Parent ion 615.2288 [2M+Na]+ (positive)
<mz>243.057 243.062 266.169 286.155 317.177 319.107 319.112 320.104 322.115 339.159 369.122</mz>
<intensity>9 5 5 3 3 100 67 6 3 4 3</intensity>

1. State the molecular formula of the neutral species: C14H20N2O3S
2. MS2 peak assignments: 243.057 C11H12N2NaOS+
3. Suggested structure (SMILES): CCc1ccc(S(=O)(=O)NC2CCCC2C(N)=O)cc1
4. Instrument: Bruker timsTOF Pro 2
5. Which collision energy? 40 eV
6. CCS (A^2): 244.6
